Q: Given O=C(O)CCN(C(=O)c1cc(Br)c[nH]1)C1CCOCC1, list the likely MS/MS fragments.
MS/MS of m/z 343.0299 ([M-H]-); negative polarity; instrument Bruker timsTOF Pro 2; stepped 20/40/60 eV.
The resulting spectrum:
[343.0287 83] (C13H16BrN2O4-); [271.0091 999] (C10H12BrN2O2-); [186.9508 32] (C5H4BrN2O-); [143.9452 259] (C4H3BrN-); [78.9181 172] (Br-)
CCS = 181.1
